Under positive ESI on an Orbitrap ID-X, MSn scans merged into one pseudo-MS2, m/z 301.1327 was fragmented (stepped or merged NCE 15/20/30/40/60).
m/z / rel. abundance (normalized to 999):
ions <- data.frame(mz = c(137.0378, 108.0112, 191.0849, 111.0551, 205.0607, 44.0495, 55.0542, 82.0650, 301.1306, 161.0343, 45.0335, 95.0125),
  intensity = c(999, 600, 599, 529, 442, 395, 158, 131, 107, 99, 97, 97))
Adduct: [M+H]+
Neutral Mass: 300.1256
Candidate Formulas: C12H20N4O3S (-0.6 ppm), C15H16F4N2 (+1.5 ppm), C12H17F5N2O (-2.3 ppm), C9H21FN4O4S (-4.4 ppm); 18 CHNOPSFCl formulas within 5 ppm
Formula: C12H20N4O3S
Smiles: Cc1cnc(OC2CCN(S(=O)(=O)N(C)C)CC2)nc1
